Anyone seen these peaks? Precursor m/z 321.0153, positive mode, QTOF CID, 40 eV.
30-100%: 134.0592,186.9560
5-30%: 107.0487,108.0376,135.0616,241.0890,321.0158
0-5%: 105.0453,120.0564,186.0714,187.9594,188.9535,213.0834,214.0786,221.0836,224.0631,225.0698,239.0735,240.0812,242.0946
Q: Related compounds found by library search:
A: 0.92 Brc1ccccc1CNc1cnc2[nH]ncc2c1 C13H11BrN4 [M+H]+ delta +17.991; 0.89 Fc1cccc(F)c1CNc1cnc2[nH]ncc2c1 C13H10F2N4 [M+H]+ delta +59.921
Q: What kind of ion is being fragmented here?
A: [M+H]+
Q: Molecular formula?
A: C13H10BrFN4
Q: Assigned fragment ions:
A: 241.0890 C13H10FN4+; 186.9560 C7H5BrF+; 134.0592 C6H6N4+; 108.0376 C7H5F+
Q: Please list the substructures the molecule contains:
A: benzene ring, pyridine, pyrazole, aryl fluoride, aryl bromide
Q: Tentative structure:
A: Fc1cccc(CNc2cnc3[nH]ncc3c2)c1Br
